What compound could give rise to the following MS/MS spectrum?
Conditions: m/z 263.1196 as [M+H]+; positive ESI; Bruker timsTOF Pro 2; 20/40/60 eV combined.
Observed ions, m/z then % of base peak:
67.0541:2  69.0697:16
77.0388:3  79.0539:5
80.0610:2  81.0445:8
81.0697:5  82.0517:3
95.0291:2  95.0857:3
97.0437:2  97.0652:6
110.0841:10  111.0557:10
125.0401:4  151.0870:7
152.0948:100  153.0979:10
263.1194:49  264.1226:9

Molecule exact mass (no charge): 262.1118. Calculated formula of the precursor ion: C14H16FN2O2+. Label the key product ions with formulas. 152.0948 C8H12N2O+; 111.0557 C5H7N2O+; 69.0697 C5H9+. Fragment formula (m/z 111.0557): C5H7N2O+. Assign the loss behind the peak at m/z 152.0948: C6H4FO. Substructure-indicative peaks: 77.0388 = phenyl. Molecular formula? C14H15FN2O2. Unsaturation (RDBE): 8. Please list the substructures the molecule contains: benzene ring; aryl fluoride. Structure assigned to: 2-cyclopentyl-5-[(2-fluorophenoxy)methyl]-1,3,4-oxadiazole. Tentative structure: Fc1ccccc1OCc1nnc(C2CCCC2)o1.
